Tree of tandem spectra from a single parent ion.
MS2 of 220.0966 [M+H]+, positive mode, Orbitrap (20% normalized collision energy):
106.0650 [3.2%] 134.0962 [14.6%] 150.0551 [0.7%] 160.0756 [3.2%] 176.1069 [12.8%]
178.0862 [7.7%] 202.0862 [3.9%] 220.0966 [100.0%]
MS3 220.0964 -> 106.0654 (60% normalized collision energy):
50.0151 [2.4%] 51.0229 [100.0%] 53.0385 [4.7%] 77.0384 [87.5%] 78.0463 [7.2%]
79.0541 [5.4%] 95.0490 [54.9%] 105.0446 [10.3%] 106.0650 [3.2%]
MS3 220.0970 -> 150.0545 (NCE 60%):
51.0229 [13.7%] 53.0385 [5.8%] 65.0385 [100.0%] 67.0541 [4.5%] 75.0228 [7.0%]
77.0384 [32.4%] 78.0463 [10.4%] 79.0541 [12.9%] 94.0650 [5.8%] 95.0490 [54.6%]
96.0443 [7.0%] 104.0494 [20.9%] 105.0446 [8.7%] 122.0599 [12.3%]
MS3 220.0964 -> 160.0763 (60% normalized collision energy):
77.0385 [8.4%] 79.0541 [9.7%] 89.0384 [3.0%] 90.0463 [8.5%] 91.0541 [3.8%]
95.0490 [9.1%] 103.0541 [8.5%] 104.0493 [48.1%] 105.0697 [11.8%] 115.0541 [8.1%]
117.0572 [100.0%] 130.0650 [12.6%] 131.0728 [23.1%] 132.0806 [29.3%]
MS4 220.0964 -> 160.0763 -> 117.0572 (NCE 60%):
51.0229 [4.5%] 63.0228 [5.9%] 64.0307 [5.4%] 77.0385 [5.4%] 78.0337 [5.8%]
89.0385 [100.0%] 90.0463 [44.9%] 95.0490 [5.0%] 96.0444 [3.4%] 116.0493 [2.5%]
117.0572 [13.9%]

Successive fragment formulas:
C12H14NO3+ -(C5H6O3)-> C7H8N+
C12H14NO3+ -(C4H6O)-> C8H8NO2+
C12H14NO3+ -(C2H4O2)-> C10H10NO+ -(C2H3O)-> C8H7N+
- Write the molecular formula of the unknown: C12H13NO3
- What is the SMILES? CC(=O)N1CCCc2cc(C(=O)O)ccc21
